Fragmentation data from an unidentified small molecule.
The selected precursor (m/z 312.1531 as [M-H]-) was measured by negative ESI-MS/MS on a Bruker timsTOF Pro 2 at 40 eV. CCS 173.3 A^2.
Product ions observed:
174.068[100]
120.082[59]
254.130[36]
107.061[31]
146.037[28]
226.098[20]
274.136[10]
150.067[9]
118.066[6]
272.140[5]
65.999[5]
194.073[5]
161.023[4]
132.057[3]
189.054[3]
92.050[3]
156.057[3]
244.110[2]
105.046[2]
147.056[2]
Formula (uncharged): C15H21F2N3O2. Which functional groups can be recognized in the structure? amide, alcohol, pyrazole. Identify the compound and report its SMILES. O=C(NCC(F)(F)C1(O)CCCCC1)c1n[nH]c2c1CCC2. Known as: N-[2,2-difluoro-2-(1-hydroxycyclohexyl)ethyl]-1H,4H,5H,6H-cyclopenta[c]pyrazole-3-carboxamide.
